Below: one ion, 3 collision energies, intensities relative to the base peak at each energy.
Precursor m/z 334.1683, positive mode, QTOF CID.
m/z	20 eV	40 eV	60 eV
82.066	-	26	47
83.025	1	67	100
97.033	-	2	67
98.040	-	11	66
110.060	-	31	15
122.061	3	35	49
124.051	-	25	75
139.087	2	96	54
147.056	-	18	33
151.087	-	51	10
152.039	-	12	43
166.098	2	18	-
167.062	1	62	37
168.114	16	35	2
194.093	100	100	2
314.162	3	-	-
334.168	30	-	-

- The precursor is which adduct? [M+H]+
- Fragment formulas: 194.093 C9H12N3O2+, 168.114 C8H14N3O+, 167.062 C8H8FN2O+, 151.087 C8H11N2O+, 147.056 C8H7N2O+, 139.087 C7H11N2O+, 124.051 C5H6N3O+, 122.061 C7H8NO+
- Assigned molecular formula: C16H20FN5O2
- Structure, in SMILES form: Cc1noc(C2CCCN(C(=O)NC(C)c3ccncc3F)C2)n1
